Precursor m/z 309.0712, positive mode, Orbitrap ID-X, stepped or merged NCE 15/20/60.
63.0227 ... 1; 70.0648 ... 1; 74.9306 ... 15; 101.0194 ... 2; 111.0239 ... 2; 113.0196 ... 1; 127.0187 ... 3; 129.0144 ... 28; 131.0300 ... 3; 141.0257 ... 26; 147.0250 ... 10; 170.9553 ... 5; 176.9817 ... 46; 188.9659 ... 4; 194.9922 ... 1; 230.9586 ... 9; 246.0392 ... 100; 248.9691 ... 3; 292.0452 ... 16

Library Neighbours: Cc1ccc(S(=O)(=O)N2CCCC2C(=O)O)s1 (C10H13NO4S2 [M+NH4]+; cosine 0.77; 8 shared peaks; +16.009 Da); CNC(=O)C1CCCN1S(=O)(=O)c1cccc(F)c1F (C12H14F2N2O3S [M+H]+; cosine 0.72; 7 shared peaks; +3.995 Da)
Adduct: [M+NH4]+
Candidate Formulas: C11H11F2NO4S (-1.1 ppm), C8H10ClN5O5 (+1.1 ppm), C9H14ClN5S2 (-1.9 ppm), C9H5F4N5O2 (-1.9 ppm), C7H18NO5PS2 (+3.3 ppm); 24 CHNOPSFCl formulas within 5 ppm
Formula: C11H11F2NO4S
Precursor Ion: C11H15F2N2O4S+
Name: (2R)-1-(2,6-difluorobenzenesulfonyl)pyrrolidine-2-carboxylic acid
Smiles: O=C(O)C1CCCN1S(=O)(=O)c1c(F)cccc1F
